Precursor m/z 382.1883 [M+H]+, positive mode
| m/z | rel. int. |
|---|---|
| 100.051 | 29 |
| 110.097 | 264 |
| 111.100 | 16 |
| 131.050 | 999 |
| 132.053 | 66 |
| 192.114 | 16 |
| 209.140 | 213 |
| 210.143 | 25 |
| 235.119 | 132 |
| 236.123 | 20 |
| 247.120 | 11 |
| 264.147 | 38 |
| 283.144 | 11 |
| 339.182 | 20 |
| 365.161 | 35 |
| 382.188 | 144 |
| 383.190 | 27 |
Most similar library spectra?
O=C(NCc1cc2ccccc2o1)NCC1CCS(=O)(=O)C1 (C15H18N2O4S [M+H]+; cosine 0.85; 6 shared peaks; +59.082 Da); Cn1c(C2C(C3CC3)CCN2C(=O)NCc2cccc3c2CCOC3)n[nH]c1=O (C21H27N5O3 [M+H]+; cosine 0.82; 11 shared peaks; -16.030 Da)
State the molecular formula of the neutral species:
C20H23N5O3
Identify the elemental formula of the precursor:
C20H24N5O3+
In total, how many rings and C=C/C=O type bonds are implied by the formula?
12
What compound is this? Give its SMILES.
Cn1c(C2C(C3CC3)CCN2C(=O)NCc2cc3ccccc3o2)n[nH]c1=O
Instrument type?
Bruker timsTOF Pro 2
Energy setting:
20 eV
Collision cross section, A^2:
192.5
